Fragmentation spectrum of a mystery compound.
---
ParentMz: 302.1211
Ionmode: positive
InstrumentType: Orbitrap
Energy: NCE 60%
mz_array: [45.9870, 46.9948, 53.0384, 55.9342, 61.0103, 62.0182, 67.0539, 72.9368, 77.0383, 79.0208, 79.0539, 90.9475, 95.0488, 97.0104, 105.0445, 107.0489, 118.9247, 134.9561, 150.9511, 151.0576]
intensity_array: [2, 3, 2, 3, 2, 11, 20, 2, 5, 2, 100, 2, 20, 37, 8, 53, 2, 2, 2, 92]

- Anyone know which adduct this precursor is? [M+H-H2O]+
- Identify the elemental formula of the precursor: C17H20NO2S+
- Main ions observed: 151.0576 C9H11S+; 107.0489 C7H7O+; 79.0539 C6H7+
- The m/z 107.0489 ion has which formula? C7H7O+
- Empirical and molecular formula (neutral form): C17H21NO3S
- Degrees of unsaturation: 8
- Can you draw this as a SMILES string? O=C(NCCC(O)c1ccco1)C1(c2cccs2)CCCC1
